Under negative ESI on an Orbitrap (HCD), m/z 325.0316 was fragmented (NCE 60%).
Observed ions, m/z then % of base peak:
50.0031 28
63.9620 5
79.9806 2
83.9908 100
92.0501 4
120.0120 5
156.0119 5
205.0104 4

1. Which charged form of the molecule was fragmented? [M-H]-
2. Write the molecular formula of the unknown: C13H14N2O4S2
3. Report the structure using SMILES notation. CC(C)(NS(=O)(=O)c1cccc(C(=O)O)c1)c1nccs1
